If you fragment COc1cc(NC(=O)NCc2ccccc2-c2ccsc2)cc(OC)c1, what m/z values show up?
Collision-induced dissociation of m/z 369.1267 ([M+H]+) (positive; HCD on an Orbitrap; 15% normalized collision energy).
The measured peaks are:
TALL [30-100%]: [173.042	197.092]
MEDIUM [5-30%]: [154.086	180.066	209.092	369.126]
SHORT [0-5%]: [190.068]
